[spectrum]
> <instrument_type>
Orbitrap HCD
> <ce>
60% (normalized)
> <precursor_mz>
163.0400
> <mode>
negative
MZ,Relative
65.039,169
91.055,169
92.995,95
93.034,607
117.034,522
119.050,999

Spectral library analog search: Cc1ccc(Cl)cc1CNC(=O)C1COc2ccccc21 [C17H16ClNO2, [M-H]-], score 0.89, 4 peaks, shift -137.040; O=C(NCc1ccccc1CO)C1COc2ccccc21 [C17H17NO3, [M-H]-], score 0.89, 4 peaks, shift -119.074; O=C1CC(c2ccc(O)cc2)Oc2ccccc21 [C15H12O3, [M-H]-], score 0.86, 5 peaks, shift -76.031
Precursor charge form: [M-H]-
Possible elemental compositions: C9H8O3 (-0.4 ppm), C7H10F2S (+0.9 ppm), C4H9ClN4O (+4.8 ppm)
Assigned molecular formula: C9H8O3
Elemental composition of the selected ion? C9H7O3-
Please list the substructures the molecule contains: carboxylic acid, benzene ring
What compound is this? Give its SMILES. O=C(O)C1Cc2ccccc2O1
